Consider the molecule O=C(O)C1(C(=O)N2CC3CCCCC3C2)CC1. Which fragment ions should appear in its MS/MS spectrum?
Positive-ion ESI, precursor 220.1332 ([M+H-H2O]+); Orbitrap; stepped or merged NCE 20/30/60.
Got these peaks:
strong (>30%): 97.0284 [C5H5O2+] 220.1334 [C13H18NO2+]
medium (5-30%): 41.0385 [C3H5+] 67.0540 [C5H7+] 69.0333 [C4H5O+] 109.1013 [C8H13+] 124.1119 [C8H14N+] 152.1071 [C9H14NO+] 202.1230 [C13H16NO+]
weak (<5%): 55.0540 [C4H7+] 80.0492 [C5H6N+] 81.0695 [C6H9+] 94.0646 [C6H8N+] 95.0855 [C7H11+] 107.0854 [C8H11+] 114.0549 [C5H8NO2+] 122.0966 [C8H12N+] 174.0919 [C11H12NO+] 174.1290
